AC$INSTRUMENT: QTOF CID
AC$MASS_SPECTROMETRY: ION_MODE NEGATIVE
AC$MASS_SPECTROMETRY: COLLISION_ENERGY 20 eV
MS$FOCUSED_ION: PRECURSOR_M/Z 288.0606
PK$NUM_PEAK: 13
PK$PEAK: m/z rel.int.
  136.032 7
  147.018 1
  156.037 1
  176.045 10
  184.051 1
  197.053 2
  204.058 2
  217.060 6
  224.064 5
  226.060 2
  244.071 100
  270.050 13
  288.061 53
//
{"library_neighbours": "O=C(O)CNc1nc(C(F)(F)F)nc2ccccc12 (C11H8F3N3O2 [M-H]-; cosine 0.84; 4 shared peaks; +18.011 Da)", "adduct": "[M-H]-", "formula": "C11H10F3N3O3", "neutral_losses": "H2O (water) to 270.050; CO2 (carbon dioxide) to 244.071", "groups": "carboxylic acid; amide; pyrimidine; trifluoromethyl", "smiles": "O=C(O)C1CC1C(=O)NCc1nccc(C(F)(F)F)n1", "name": "2-({[4-(trifluoromethyl)pyrimidin-2-yl]methyl}carbamoyl)cyclopropane-1-carboxylic acid"}
